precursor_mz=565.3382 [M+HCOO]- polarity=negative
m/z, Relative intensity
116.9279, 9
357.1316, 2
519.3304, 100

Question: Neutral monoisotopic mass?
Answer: 520.3400
Question: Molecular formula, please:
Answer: C30H48O7
Question: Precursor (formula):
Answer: C31H49O9-
Question: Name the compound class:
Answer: Triterpenoids
Question: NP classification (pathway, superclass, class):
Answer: Terpenoids; Triterpenoids
Question: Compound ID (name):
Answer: Bellericagenin B
Question: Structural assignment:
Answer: CC1(C)CCC2(C(=O)O)CCC3(C)C(=CCC4C5(C)CC(O)C(O)C(CO)(CO)C5CCC43C)C2C1O
Question: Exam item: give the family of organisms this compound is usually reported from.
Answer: Metteniusaceae
Question: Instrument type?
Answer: Orbitrap ID-X
Question: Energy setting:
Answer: NCE 15%
